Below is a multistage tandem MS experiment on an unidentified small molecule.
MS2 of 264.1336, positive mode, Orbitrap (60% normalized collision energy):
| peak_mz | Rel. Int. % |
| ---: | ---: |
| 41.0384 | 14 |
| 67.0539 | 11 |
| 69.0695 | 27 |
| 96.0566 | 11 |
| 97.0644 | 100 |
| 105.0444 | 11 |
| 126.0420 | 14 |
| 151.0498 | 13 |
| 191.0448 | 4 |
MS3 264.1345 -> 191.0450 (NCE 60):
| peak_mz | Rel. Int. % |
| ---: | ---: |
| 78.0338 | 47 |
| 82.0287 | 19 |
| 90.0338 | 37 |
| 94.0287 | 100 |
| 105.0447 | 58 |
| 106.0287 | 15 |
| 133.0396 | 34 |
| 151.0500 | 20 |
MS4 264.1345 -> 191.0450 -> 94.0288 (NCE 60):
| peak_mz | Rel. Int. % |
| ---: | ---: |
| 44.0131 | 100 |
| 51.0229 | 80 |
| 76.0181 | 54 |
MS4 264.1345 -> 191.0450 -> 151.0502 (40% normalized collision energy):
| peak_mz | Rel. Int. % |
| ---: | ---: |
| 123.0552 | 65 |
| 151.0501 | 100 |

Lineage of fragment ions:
C13H18N3O3+ -(C4H11N)-> C9H7N2O3+ -(C4H3NO2)-> C5H4NO+
C13H18N3O3+ -(C4H11N)-> C9H7N2O3+ -(C2O)-> C7H7N2O2+
adduct	[M+H]+
formula	C13H17N3O3
smiles	COc1ncc(NC(=O)C2CC2(C)C)cc1C(N)=O
